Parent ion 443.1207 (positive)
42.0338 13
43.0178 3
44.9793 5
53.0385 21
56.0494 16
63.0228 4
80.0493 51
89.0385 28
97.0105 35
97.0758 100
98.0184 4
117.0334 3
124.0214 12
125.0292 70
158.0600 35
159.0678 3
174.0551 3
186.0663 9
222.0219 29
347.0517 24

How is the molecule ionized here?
[M+H]+
Composition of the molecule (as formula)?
C21H22N4O3S2
Precursor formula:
C21H23N4O3S2+
Note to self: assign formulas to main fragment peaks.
158.0600 C10H8NO+, 125.0292 C6H7NS+, 97.0758 C5H9N2+, 97.0105 C5H5S+, 80.0493 C5H6N+
Can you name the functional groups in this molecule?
sulfonamide, benzene ring, thiophene, pyrazole
Which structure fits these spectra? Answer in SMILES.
Cc1cc(C)n(C(CNS(=O)(=O)c2ccc(-c3coc(C)n3)cc2)c2cccs2)n1
MS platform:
Orbitrap ID-X, MSn scans merged into one pseudo-MS2
CE:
merged NCE 15/20/30/40/60
